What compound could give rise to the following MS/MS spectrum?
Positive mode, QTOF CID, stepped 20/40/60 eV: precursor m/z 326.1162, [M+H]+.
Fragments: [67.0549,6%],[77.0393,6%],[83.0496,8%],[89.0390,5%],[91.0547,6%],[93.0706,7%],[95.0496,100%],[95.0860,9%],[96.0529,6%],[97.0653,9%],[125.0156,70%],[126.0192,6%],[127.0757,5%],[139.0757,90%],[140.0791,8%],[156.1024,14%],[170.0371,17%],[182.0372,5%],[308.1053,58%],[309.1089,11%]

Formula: C16H20ClNO4
Smiles: O=C(Cc1ccccc1Cl)NCC(C(=O)O)C1CCOCC1
